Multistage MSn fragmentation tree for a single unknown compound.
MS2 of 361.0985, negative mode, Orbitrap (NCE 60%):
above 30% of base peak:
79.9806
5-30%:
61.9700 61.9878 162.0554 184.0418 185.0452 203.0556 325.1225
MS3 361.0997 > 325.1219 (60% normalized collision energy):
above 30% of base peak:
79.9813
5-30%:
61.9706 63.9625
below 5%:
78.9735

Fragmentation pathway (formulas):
C15H22ClN2O4S- -(ClH)-> C15H21N2O4S-
1. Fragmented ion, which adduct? [M+Cl]-
2. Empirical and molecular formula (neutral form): C15H22N2O4S
3. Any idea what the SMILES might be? Cc1cc(C(=O)NC2CCCOCC2)cc(S(N)(=O)=O)c1C
